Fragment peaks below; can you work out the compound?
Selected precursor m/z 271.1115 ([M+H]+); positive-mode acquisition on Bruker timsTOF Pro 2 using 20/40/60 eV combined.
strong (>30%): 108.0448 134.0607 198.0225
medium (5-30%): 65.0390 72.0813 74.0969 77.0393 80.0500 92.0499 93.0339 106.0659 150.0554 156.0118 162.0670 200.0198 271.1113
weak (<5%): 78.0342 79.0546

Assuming [M+H]+, what neutral mass results? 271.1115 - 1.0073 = 270.1042 Da.
My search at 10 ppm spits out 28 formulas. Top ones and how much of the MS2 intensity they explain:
C10H12F2N6O +0.6 ppm, 98%
C12H18N2O3S +1.5 ppm, 98%
C12H16ClFN4 -2.0 ppm, 94%
On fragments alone C12H18N2O3S and C10H12F2N6O are a draw. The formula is C12H18N2O3S (+1.5 ppm, RDBE 5).
Fragment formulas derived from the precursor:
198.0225 C8H8NO3S+, loss of diethylamine (C4H11N)
156.0118 C6H6NO2S+, loss of C6H13NO
134.0607 C8H8NO+, loss of C4H11NO2S
106.0659 C7H8N+, loss of C5H11NO3S
92.0499 C6H6N+, loss of C6H13NO3S
77.0393 C6H5+, loss of C6H14N2O3S; phenyl
74.0969 C4H12N+, loss of C8H7NO3S
72.0813 C4H10N+, loss of C8H9NO3S
These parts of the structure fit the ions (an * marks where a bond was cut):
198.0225 *S(=O)(=O)c1ccc(NC(C)=O)cc1
156.0118 *Nc1ccc(S(*)(=O)=O)cc1
134.0607 *c1ccc(NC(C)=O)cc1
92.0499 *Nc1ccc(*)cc1
Answer: C12H18N2O3S, N(CC)(CC)S(=O)(=O)c1ccc(NC(C)=O)cc1
